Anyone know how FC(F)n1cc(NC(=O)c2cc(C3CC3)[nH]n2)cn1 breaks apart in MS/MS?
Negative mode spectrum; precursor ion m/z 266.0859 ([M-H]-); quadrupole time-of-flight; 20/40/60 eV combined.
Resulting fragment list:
{"peak_list": {"65.0155": 19, "92.0261": 87, "107.0621": 17, "112.0312": 6, "199.0624": 56, "226.0744": 10, "246.0800": 31, "266.0862": 100}}
